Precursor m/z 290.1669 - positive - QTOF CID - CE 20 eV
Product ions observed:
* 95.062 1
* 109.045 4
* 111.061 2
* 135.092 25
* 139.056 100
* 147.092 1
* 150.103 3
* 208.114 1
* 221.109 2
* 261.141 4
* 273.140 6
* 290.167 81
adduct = [M+H]+
formula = C16H20FN3O
smiles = COc1ccc(F)cc1CN1CCCC1c1cnn(C)c1
